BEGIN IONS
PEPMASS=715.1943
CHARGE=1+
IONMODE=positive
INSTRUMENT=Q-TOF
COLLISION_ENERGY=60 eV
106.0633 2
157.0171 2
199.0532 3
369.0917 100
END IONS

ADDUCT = [2M+Na]+
FORMULA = C14H22N2O4S2
SMILES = CCc1ccccc1S(=O)(=O)N(CCNS(C)(=O)=O)C1CC1
